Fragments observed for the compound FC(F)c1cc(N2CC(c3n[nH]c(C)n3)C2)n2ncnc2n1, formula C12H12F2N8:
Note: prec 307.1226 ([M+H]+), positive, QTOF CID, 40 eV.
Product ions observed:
strong (>30%): 198.0592 [C7H6F2N5+]
medium (5-30%): 122.0719 [C6H8N3+] 186.0593 [C6H6F2N5+] 224.0755 [C9H8F2N5+]
weak (<5%): 144.0375 178.0533 [C7H5FN5+] 307.1228 [C12H13F2N8+]
